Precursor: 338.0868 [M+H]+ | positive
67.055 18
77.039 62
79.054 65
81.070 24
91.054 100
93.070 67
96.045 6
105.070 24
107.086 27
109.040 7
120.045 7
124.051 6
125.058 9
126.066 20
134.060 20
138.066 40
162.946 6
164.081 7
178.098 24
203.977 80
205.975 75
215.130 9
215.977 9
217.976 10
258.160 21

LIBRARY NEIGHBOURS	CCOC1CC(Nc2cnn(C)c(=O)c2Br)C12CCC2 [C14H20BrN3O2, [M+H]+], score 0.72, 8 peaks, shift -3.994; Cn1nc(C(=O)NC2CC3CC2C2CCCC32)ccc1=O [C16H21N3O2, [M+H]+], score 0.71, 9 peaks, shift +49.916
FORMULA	C15H20BrN3O
SMILES	C12CC3CC(C1)CN(c1cnn(C)c(=O)c1Br)C(C3)C2
INSTRUMENT	Bruker timsTOF Pro 2
COLLISION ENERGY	60 eV
CCS	165.2
